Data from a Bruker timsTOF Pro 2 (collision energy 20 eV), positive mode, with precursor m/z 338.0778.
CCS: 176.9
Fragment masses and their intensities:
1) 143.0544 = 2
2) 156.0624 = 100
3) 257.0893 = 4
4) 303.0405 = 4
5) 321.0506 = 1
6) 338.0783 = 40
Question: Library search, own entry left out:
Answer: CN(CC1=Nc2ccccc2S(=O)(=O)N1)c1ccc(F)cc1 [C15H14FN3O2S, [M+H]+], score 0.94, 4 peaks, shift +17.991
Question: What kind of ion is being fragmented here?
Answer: [M+H]+
Question: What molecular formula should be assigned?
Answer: C15H13F2N3O2S
Question: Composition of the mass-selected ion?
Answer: C15H14F2N3O2S+
Question: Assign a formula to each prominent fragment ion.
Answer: 303.0405 C15H9F2N2OS+; 257.0893 C15H11F2N2+; 156.0624 C8H8F2N+
Question: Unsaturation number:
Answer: 10
Question: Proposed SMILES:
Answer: CN(CC1=Nc2ccccc2S(=O)(=O)N1)c1ccc(F)c(F)c1
